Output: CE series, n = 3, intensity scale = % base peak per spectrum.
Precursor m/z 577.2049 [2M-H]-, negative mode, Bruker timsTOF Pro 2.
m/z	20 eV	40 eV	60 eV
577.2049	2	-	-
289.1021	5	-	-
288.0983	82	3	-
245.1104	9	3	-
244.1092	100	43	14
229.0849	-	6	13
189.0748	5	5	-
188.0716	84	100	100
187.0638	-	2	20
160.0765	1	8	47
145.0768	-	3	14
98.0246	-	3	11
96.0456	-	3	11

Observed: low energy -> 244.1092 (C13H14N3O2-) base peak; high energy -> 188.0716 (C11H10NO2-) base peak.
Formula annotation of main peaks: 288.0983 C14H14N3O4-, 244.1092 C13H14N3O2-, 188.0716 C11H10NO2-, 160.0765 C10H10NO-, 96.0456 C5H6NO-. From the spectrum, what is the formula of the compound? C14H15N3O4. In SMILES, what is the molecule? Cc1noc(CCC(=O)Nc2cccc(CC(=O)O)c2)n1.
